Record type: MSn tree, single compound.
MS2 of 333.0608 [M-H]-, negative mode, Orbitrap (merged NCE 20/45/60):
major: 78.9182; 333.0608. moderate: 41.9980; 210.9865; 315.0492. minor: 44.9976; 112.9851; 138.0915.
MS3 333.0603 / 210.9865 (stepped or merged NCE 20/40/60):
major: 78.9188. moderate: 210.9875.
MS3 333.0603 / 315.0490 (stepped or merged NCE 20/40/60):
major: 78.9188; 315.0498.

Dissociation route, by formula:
C16H18BrN2O-, minus C8H10O gives C8H8BrN2-
C16H18BrN2O-, minus H2O gives C16H16BrN2-
1. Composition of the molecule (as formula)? C16H19BrN2O
2. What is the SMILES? C1CCCC2C1C2C(=O)NN=C(C)c1ccc(Br)cc1
